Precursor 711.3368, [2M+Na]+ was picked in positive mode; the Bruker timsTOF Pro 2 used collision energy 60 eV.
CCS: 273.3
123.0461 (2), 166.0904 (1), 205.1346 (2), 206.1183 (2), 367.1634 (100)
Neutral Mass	344.1736
Formula	C19H24N2O4
Fragments	367.1634 C19H24N2NaO4+
Smiles	Cc1cc(C)c(C(=O)NCCN(C(=O)c2oc(C)cc2C)C2CC2)o1
